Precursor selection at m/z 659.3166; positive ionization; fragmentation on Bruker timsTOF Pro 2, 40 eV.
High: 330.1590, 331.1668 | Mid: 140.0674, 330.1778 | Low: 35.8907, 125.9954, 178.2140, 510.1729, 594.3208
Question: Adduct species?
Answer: [2M+H]+
Question: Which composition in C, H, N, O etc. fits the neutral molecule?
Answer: C18H20FN3O2
